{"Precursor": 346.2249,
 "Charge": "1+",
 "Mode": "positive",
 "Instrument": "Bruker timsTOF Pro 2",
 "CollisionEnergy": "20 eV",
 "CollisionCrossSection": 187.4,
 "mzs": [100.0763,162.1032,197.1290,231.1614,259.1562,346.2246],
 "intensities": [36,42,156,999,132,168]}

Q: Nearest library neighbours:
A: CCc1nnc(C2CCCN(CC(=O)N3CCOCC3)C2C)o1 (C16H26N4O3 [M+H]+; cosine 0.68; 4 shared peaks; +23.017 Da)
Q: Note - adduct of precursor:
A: [M+H]+
Q: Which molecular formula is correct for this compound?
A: C18H27N5O2
Q: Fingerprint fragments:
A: 100.0763 = methylene-morpholinium
Q: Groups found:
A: amide, tertiary amine, morpholine, pyrrolidine
Q: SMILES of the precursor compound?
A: O=C(C1CCCN1Cc1nnc(C2CC2)n1C1CC1)N1CCOCC1
